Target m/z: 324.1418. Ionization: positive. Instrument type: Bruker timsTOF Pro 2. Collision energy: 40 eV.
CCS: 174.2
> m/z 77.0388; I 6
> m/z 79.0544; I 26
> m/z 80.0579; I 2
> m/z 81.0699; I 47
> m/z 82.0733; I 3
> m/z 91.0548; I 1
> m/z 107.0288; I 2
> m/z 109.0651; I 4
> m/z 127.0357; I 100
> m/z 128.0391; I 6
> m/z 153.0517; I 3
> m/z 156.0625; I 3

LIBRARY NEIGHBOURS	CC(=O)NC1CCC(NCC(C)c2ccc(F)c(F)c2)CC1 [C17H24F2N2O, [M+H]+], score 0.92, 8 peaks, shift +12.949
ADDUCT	[M+H]+
CANDIDATE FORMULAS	C12H23ClFN5S (-0.5 ppm), C17H19F2NO3 (+3.8 ppm), C12H20ClF2N5O (+6.4 ppm), C14H21ClF3N3 (-9.6 ppm); 38 CHNOPSFCl formulas within 10 ppm
FORMULA	C17H19F2NO3
RDBE	8
SMILES	O=C(O)CCN(Cc1ccc(F)c(F)c1)C(=O)C1CC1C1CC1
